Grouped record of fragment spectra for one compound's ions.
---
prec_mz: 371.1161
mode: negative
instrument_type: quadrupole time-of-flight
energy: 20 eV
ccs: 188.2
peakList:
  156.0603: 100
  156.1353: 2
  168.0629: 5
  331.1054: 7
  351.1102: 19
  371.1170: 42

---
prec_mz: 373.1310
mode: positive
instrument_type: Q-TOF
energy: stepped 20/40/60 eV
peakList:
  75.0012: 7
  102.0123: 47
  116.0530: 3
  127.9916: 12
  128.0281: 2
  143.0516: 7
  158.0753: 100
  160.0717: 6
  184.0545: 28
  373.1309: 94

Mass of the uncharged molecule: 372.1234 from 371.1161 as [M-H]-; 372.1237 from 373.1310 as [M+H]+.
formula: C16H19F3N4OS
fragments: from the [M+H]+ precursor, 184.0545 C7H10N3OS+; 127.9916 C3H2N3OS+; 102.0123 C2H4N3S+
smiles: FC(F)(F)C(Cc1ccccc1)NC(=O)Nc1nnc(C(C)(C)C)s1
